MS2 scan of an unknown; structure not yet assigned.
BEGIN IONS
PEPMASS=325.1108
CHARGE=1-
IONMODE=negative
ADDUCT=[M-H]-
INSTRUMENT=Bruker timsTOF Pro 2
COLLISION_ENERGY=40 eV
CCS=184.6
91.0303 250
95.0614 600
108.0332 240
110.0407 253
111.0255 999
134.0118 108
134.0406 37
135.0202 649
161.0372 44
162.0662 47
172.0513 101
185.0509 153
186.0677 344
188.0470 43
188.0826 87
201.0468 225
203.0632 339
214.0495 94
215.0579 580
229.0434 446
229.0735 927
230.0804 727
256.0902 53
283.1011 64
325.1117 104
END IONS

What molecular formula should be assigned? C17H15FN4O2. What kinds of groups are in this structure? amide; benzene ring; pyridine; pyrazole; aryl fluoride. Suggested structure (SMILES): n1(C)ncc(C(=O)Nc2ccc(Oc3cccc(F)c3)nc2)c1C.
